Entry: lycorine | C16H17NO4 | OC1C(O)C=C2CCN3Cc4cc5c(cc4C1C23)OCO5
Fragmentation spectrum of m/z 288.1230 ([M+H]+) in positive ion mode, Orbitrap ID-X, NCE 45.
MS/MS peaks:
Peak	M/Z	I (%)
1	147.044	100
2	119.049	40
3	177.055	21
4	288.124	15
5	95.049	11
6	270.113	11
7	112.076	11
8	222.092	7
9	124.076	7
10	83.049	6
11	134.060	5
12	252.102	5
13	194.097	4
14	111.068	4
15	82.065	4
16	135.044	3
